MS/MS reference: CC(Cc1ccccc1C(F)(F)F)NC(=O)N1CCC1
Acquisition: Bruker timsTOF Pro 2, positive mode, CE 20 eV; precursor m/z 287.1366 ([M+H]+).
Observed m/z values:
strong (>30%): 164.0874
medium (5-30%): 84.0449 267.1307 287.1368
weak (<5%): 144.0811 247.1244
